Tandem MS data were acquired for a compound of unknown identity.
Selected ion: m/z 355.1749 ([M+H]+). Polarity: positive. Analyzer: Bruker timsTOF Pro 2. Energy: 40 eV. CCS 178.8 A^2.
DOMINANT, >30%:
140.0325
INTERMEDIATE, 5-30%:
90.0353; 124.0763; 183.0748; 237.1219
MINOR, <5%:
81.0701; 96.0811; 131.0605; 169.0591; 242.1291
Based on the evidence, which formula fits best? C17H21F3N4O. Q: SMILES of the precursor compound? CN(CC(F)(F)F)C(=O)N1CCCC(Cn2cnc3ccccc32)C1. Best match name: 3-[(1H-1,3-benzodiazol-1-yl)methyl]-N-methyl-N-(2,2,2-trifluoroethyl)piperidine-1-carboxamide.
